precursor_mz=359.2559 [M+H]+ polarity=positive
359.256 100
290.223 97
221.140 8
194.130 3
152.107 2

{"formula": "C19H30N6O", "rdbe": "8", "smiles": "c1ncn(CCN2CCCC(Cc3nc(C4CCCCCC4)no3)C2)n1", "instrument": "Bruker timsTOF Pro 2", "collision_energy": "20 eV", "ccs": "187.5"}
